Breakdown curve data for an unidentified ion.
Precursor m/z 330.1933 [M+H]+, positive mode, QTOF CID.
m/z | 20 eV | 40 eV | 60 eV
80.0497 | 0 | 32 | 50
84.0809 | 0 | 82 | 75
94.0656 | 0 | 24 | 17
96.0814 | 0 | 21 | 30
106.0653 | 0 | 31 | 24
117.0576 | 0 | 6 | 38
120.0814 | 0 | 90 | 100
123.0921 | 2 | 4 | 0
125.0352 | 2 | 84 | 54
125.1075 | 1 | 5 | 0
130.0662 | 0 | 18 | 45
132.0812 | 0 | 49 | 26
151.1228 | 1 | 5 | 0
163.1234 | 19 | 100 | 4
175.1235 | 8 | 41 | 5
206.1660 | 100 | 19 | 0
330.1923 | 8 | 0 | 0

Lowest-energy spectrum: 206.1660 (C12H20N3+) on top. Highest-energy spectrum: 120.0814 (C8H10N+) on top.
formula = C17H23N5O2
smiles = N1(C)CCC(CN(C)C(=O)Nc2cc(C)on2)C1c1cccnc1
